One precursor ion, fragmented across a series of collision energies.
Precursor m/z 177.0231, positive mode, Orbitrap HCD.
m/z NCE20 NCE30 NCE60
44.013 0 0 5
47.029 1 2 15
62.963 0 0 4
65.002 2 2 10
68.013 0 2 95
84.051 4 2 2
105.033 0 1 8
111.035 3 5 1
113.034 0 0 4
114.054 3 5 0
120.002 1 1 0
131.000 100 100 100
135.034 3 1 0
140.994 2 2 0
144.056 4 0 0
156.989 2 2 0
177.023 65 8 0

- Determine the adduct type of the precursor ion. [M+H]+
- Top-ranked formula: C6H6ClFN2O
- Structure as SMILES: FCCOc1cnnc(Cl)c1
